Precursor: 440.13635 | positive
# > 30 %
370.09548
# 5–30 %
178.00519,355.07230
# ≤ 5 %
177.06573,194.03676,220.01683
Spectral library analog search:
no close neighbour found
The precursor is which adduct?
[M+H]+
Candidate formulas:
C20H26Cl2F3NO2 (-0.4 ppm), C23H22ClN3O4 (-1.8 ppm), C24H25NO3S2 (+3.4 ppm); 114 CHNOPSFCl formulas within 5 ppm
Which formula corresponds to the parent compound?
C23H22ClN3O4
Fragment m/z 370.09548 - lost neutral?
C4H6O
Double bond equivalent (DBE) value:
14
Identify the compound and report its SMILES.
Cc1onc(-c2ccccc2Cl)c1C(=O)Nc1ccc2c(c1)OCC(C)(C)C(=O)N2C
Instrument:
Orbitrap ID-X
Collision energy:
30% (normalized)
